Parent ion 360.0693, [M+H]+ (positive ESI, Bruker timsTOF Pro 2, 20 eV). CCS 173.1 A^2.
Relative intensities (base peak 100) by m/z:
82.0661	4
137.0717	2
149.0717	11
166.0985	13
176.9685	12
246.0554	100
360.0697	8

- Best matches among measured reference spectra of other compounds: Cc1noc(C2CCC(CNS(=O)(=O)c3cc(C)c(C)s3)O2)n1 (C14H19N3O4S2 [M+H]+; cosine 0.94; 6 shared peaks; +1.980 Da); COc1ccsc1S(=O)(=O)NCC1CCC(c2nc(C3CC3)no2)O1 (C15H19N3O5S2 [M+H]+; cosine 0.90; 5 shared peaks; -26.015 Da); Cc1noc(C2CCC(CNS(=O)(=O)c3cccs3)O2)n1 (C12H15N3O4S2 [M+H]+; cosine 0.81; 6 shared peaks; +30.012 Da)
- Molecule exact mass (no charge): 359.0610
- Molecular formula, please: C13H17N3O5S2
- Which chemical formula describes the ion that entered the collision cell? C13H18N3O5S2+
- Write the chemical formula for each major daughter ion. 246.0554 C8H12N3O4S+, 176.9685 C5H5O3S2+, 166.0985 C8H12N3O+
- Which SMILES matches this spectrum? s1ccc(OC)c1S(=O)(=O)NCC1CCC(c2nc(C)no2)O1
